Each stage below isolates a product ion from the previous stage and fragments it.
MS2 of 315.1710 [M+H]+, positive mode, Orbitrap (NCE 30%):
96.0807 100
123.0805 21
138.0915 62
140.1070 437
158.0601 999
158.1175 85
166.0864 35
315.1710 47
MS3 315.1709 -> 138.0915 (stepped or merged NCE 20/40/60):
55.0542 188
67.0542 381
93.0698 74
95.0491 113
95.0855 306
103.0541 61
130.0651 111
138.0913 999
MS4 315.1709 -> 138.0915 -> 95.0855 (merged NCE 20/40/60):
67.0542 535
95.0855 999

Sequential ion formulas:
C18H23N2O3+ -(C10H11NO2)-> C8H12NO+ -(CHNO)-> C7H11+
{"formula": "C18H22N2O3", "smiles": "Cc1[nH]c2ccccc2c1C(=O)N1CCCC(CCC(=O)O)C1"}
